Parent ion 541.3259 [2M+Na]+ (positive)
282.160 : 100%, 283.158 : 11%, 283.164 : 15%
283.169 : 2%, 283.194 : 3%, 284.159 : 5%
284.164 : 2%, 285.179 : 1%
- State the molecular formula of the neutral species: C15H21N3O
- MS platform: Bruker timsTOF Pro 2
- CE: stepped 20/40/60 eV
- CCS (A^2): 242.9
